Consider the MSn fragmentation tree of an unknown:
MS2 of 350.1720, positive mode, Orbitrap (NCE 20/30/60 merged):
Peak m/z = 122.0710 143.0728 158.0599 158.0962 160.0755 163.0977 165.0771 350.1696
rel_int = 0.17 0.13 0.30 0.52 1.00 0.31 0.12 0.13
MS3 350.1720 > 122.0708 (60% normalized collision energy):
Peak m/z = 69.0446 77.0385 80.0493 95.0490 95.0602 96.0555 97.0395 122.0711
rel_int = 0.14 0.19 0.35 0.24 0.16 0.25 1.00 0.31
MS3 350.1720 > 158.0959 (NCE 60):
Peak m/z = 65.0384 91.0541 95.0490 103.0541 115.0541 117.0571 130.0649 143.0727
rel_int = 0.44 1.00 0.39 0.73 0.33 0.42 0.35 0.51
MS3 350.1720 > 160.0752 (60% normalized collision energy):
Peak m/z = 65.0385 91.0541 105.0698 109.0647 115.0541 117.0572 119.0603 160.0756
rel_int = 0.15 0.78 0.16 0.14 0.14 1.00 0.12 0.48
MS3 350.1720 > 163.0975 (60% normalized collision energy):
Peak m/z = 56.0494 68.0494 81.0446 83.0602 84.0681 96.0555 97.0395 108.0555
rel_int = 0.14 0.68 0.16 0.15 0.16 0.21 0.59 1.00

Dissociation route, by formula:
C18H20N7O+ -(C12H12N4O)-> C6H8N3+
C18H20N7O+ -(C10H9N3O)-> C8H11N4+
ADDUCT	[M+H]+
FORMULA	C18H19N7O
SMILES	Cc1ccc(-n2cc(C(=O)N3CCN(c4ncccn4)CC3)nn2)cc1
